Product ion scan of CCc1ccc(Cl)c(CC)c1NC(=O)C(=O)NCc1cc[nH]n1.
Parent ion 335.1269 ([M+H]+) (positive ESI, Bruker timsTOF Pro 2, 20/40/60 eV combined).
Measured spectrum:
mz,intensity,formula
81.046,100,C4H5N2+
124.051,4,
177.035,2,
182.074,2,C10H13ClN+
184.090,14,C10H15ClN+
192.058,6,C11H11ClN+
210.069,2,C11H13ClNO+
290.106,5,
335.128,42,C16H20ClN4O2+
Ion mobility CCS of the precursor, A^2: 188.7
